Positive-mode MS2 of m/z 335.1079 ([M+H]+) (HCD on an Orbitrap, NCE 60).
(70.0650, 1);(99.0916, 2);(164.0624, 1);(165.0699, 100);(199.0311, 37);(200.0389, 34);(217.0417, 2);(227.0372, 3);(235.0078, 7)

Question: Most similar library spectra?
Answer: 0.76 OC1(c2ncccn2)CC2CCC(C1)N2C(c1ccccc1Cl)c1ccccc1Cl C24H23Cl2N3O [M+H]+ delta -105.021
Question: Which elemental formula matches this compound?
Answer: C18H20Cl2N2
Question: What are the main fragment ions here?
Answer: 200.0389 C13H9Cl+; 199.0311 C13H8Cl+; 165.0699 C13H9+
Question: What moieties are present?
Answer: tertiary amine, benzene ring, piperazine, aryl chloride
Question: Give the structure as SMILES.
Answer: CN1CCN(C(c2cccc(Cl)c2)c2ccccc2Cl)CC1
Question: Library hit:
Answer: 1-[(2-Chlorophenyl)(3-chlorophenyl)methyl]-4-methylpiperazine
